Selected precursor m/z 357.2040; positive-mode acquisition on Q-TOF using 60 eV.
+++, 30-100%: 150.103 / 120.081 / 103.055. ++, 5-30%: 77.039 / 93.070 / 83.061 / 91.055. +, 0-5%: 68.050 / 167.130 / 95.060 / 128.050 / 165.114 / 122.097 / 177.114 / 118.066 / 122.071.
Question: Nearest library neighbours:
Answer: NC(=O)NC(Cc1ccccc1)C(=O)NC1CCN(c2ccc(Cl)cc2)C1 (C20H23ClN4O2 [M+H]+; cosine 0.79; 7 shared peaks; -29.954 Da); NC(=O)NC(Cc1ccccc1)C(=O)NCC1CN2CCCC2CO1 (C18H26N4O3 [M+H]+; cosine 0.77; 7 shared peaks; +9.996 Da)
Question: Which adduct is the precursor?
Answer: [M+H]+
Question: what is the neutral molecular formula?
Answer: C18H24N6O2
Question: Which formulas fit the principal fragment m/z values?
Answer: 150.103 C8H12N3+, 120.081 C8H10N+, 103.055 C8H7+, 93.070 C7H9+, 91.055 C7H7+, 77.039 C6H5+, 68.050 C4H6N+
Question: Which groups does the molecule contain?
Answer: amide; urea; benzene ring
Question: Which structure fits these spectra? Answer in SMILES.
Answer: CCc1nc2n(n1)CCCC2NC(=O)C(Cc1ccccc1)NC(N)=O
Question: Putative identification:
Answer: 2-(carbamoylamino)-N-{2-ethyl-5H,6H,7H,8H-[1,2,4]triazolo[1,5-a]pyridin-8-yl}-3-phenylpropanamide
